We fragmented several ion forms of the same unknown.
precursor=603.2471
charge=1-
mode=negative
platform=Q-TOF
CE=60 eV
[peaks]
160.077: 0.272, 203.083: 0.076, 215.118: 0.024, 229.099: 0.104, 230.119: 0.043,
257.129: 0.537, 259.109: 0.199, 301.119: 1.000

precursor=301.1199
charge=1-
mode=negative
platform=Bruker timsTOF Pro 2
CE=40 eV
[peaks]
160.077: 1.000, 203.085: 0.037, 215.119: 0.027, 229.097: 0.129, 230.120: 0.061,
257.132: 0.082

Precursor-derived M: 302.1272 from 603.2471 as [2M-H]-; 302.1272 from 301.1199 as [M-H]-.
formula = C16H18N2O4
fragments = from the [M-H]- precursor, 257.132 C15H17N2O2-, 230.120 C14H16NO2-, 160.077 C10H10NO-
smiles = CC(=O)N1CCc2cc(C(=O)NC3CC(C(=O)O)C3)ccc21
name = (1s,3s)-3-(1-acetyl-2,3-dihydro-1H-indole-5-amido)cyclobutane-1-carboxylic acid
